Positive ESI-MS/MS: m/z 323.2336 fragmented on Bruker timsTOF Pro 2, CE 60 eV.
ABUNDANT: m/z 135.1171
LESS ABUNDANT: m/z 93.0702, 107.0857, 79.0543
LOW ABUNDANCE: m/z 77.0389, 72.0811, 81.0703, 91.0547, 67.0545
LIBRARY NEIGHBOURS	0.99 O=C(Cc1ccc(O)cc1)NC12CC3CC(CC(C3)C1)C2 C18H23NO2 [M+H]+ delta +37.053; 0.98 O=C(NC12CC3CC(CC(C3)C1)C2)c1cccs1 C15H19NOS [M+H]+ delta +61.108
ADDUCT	[M+H]+
FORMULA	C18H30N2O3
FRAGMENTS	135.1171 C10H15+, 107.0857 C8H11+, 93.0702 C7H9+, 81.0703 C6H9+, 79.0543 C6H7+, 72.0811 C4H10N+
RDBE	5
SMILES	CC(NC(=O)C12CC3CC(CC(C3)C1)C2)C(=O)NC(C)(C)CO
